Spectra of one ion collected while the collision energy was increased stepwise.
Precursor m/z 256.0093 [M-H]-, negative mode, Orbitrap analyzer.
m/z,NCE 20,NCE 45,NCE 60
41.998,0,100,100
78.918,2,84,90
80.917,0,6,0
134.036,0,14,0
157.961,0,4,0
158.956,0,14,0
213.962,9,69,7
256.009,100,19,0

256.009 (C9H11BrN3O-) rules the low-energy spectrum, and 41.998 (CNO-) rules the high-energy one.
{"formula": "C9H12BrN3O", "smiles": "Cc1[nH]nc(C(=O)N2CC(C)C2)c1Br"}
